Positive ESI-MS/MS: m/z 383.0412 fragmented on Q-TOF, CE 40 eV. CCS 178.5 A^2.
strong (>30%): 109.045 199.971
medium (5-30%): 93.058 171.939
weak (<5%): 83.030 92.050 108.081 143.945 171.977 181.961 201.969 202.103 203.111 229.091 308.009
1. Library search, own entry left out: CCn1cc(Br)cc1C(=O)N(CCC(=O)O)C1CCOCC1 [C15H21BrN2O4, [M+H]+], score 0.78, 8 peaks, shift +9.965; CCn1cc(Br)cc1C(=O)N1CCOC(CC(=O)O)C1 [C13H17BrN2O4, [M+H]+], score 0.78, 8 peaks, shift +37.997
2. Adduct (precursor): [M+H]+
3. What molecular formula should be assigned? C16H16BrFN2O3
4. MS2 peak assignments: 199.971 C7H7BrNO+; 171.939 C5H3BrNO+; 109.045 C7H6F+
5. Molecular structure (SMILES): CCn1cc(Br)cc1C(=O)N(CC(=O)O)Cc1ccc(F)cc1
